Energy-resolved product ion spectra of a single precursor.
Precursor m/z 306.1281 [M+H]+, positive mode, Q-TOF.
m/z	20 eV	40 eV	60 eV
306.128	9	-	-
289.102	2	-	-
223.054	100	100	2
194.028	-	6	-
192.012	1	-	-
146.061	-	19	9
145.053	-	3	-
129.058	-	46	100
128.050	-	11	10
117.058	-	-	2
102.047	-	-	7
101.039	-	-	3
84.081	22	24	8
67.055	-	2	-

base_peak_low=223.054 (C10H11N2O2S+); base_peak_high=129.058 (C9H7N+)
{"formula": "C15H19N3O2S", "smiles": "CN(C1(CN)CCC1)S(=O)(=O)c1cccc2cnccc12"}
